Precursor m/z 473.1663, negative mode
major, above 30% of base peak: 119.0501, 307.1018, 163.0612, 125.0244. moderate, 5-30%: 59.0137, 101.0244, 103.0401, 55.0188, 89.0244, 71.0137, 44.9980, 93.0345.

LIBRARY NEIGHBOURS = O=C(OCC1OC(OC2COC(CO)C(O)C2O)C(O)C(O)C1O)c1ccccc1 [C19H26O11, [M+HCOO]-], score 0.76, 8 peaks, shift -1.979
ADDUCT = [M+HCOO]-
FORMULA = C20H28O10
CLASS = Organooxygen compounds / Carbohydrates and carbohydrate conjugates
GROUPS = alcohol, glycoside, benzene ring
SMILES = C=Cc1ccc(OC2OC(COC3OC(C)C(O)C(O)C3O)C(O)C(O)C2O)cc1
NAME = beta-D-Glucopyranoside, 4-ethenylphenyl 6-O-(6-deoxy-alpha-L-mannopyranosyl)-
INSTRUMENT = Orbitrap ID-X, MSn scans merged into one pseudo-MS2
COLLISION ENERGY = stepped or merged NCE 20/30/40/60
